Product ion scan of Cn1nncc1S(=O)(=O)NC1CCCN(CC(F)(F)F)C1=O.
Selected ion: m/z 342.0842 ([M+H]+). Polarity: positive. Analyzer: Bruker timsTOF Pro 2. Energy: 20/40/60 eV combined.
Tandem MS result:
+++ (30-100%)	342.0850 [C10H15F3N5O3S+]
++ (5-30%)	82.0408	84.0563 [C3H6N3+]	117.9963	152.0686 [C6H9F3N+]	243.0417 [C7H10F3N2O2S+]
+ (0-5%)	83.0482 [C5H7O+]	110.0217 [C3H3F3N+]	163.0289 [C3H7N4O2S+]	179.0795 [C7H10F3N2+]	181.0955	197.0905 [C7H12F3N2O+]	209.0905
Ion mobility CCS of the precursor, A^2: 167.1
